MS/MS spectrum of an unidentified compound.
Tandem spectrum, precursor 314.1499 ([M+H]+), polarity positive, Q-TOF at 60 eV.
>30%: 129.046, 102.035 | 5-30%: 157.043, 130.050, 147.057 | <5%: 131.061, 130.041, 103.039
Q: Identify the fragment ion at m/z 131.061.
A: C8H7N2+
Q: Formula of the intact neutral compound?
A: C17H19N3O3
Q: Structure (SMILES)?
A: O=C(O)CCC1CCCN(C(=O)c2ccc3nccnc3c2)C1
Q: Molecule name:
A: 3-[1-(quinoxaline-6-carbonyl)piperidin-3-yl]propanoic acid
